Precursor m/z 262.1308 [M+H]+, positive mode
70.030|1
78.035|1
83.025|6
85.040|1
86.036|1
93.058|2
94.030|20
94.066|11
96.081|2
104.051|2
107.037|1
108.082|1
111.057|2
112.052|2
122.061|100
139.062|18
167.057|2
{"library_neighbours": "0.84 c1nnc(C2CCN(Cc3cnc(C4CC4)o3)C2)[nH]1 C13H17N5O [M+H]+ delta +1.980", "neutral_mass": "261.1226", "candidate_formulas": "C7H18F3N5S (+0.1 ppm), C10H20N3O3P (-2.7 ppm), C12H15N5O2 (+3.6 ppm), C6H17F2N5O4 (-5.1 ppm), C11H19NO6 (+8.8 ppm); 12 CHNOPSFCl formulas within 10 ppm", "formula": "C12H15N5O2", "precursor_ion": "C12H16N5O2+", "fragments": "139.062 C5H7N4O+; 122.061 C7H8NO+; 94.066 C6H8N+; 94.030 C5H4NO+; 83.025 C3H3N2O+", "groups": "amide", "smiles": "CCn1cccc1C(=O)N1CCn2c(n[nH]c2=O)C1", "instrument": "Bruker timsTOF Pro 2", "collision_energy": "40 eV", "ccs": "160.7"}
